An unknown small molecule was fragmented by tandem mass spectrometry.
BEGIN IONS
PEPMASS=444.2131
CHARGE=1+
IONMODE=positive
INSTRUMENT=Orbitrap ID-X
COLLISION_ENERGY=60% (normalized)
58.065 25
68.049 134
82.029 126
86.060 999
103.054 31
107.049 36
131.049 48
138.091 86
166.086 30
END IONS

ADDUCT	[M+H]+
FORMULA	C23H29N3O6
GROUPS	carboxylic acid, amide, alcohol, benzene ring, pyrrolidine
SMILES	Cc1cc(C(C(=O)N2CC(O)CC2C(=O)NC(CC(=O)O)c2ccccc2)C(C)C)on1
NAME	VHL Ligand 8
